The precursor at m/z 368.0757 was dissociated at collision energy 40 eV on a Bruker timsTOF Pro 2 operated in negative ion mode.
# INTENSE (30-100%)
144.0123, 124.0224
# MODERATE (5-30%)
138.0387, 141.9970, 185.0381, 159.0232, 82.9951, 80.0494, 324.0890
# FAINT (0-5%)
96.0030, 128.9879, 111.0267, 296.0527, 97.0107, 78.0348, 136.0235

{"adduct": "[M-H]-", "formula": "C15H19N3O4S2", "smiles": "Cn1cc(S(=O)(=O)N2CCN(Cc3cccs3)CC2)cc1C(=O)O", "name": "1-methyl-4-({4-[(thiophen-2-yl)methyl]piperazin-1-yl}sulfonyl)-1H-pyrrole-2-carboxylic acid"}
